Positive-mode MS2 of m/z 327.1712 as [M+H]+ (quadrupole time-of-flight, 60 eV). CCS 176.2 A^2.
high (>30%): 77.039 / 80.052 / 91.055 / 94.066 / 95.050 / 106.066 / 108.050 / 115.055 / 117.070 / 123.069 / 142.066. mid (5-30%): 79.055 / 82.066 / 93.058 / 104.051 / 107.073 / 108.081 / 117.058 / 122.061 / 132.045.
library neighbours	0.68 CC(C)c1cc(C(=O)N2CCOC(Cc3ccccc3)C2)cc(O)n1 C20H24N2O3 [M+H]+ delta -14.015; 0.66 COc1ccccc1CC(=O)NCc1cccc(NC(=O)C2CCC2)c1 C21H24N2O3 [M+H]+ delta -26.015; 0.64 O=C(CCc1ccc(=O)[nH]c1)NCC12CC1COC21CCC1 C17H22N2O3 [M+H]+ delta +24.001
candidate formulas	C12H22N8OS (+0.6 ppm), C19H22N2O3 (+2.7 ppm), C11H26N4O5S (+4.7 ppm), C13H27ClN2O5 (+9.4 ppm); 40 CHNOPSFCl formulas within 10 ppm
formula	C19H22N2O3
precursor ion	C19H23N2O3+
fragments	142.066 C10H8N+, 123.069 C7H9NO+, 115.055 C9H7+, 94.066 C6H8N+, 91.055 C7H7+
smiles	Cc1ccc(C2CN(C(=O)NCC3Cc4ccccc43)CCO2)o1
name	N-({bicyclo[4.2.0]octa-1,3,5-trien-7-yl}methyl)-2-(5-methylfuran-2-yl)morpholine-4-carboxamide
